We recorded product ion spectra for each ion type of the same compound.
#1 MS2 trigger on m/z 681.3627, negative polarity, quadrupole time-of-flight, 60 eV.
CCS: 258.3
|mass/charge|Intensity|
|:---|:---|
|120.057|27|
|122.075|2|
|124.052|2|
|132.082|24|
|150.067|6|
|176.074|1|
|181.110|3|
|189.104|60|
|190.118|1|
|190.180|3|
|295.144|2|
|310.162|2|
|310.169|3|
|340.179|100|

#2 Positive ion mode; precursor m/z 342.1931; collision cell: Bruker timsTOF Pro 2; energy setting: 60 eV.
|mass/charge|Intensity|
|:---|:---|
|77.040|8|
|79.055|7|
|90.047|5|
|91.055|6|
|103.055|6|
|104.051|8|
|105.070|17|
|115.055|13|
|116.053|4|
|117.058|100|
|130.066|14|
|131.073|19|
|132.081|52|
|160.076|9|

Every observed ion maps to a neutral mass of 341.1850 from 681.3627 as [2M-H]-, 341.1858 from 342.1931 as [M+H]+.
FORMULA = C18H23N5O2
FRAGMENTS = from the [2M-H]- precursor, 340.179 C18H22N5O2-; 189.104 C11H13N2O-; 150.067 C7H8N3O-; 132.082 C9H10N-; 120.057 C6H6N3-
SMILES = Cc1nc(C2CC2)ccc1C(=O)N(C)CC1OCCC1c1ncn[nH]1
